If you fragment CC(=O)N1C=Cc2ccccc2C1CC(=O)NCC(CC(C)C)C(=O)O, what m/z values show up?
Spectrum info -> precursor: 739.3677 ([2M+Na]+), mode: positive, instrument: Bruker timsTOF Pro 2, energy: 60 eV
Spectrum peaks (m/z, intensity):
130.0665/5(C9H8N+) 172.0768/5(C11H10NO+) 254.0786/12(C13H13NNaO3+) 381.1796/100(C20H26N2NaO4+)
